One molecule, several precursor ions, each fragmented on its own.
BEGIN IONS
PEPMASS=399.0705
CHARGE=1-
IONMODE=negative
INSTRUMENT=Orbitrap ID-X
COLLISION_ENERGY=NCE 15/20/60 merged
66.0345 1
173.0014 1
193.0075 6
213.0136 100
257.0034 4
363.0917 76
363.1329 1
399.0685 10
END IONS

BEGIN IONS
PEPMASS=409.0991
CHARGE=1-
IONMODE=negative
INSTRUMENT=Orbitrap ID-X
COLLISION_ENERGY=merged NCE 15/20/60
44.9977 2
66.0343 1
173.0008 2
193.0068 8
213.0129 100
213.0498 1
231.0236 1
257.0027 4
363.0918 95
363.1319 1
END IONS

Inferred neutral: 364.1011 from 399.0705 as [M+Cl]-, 364.1009 from 409.0991 as [M+HCOO]-
- Proposed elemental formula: C16H14F6N2O
- 2D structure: c1c(C(=O)NCCCn2cccc2)cc(C(F)(F)F)cc1C(F)(F)F
